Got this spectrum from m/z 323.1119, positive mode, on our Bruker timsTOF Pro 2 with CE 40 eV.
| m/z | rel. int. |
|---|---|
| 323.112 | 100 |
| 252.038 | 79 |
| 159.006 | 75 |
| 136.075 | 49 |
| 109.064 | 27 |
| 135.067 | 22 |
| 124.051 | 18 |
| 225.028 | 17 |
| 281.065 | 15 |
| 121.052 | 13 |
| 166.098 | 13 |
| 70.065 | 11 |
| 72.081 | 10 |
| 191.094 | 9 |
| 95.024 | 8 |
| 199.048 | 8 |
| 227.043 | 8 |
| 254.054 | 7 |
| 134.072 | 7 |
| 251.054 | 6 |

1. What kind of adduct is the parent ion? [M+H]+
2. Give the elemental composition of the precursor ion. C15H14F3N4O+
3. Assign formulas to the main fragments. 252.038 C11H5F3N3O+, 159.006 C7H2F3O+, 124.051 C5H6N3O+
4. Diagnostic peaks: 70.065 = pyrrolinium (proline/pyrrolidine immonium)
5. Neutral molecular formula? C15H13F3N4O
6. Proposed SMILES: O=C(Nc1cncnc1N1CCCC1)c1cc(F)c(F)cc1F
